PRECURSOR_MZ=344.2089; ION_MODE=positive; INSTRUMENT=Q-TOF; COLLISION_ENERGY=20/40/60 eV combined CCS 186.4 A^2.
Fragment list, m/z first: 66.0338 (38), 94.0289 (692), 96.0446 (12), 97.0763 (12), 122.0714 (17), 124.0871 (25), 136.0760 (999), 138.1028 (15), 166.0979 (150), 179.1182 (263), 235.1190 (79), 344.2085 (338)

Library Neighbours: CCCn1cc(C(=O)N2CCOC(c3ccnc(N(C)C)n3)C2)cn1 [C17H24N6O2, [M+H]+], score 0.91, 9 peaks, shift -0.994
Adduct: [M+H]+
Formula: C18H25N5O2
Name: N,N-dimethyl-4-{4-[1-(propan-2-yl)-1H-pyrrole-2-carbonyl]morpholin-2-yl}pyrimidin-2-amine
Smiles: CC(C)n1cccc1C(=O)N1CCOC(c2ccnc(N(C)C)n2)C1
